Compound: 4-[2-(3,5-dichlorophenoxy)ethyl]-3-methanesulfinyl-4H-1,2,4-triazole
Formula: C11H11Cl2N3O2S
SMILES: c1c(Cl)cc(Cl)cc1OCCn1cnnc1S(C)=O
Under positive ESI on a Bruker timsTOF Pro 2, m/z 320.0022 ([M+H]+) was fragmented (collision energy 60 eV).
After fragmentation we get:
m (5-30%)	70.040 [C2H4N3+]	83.048	99.000 [C5H4Cl+]	108.984 [C6H2Cl+]	117.000	118.041	119.049 [C8H7O+]	144.961 [C6H3Cl2+]	153.011	158.977
s (above 30% of base peak)	89.039	91.054	125.016 [C7H6Cl+]	154.019
Collision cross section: 166.6
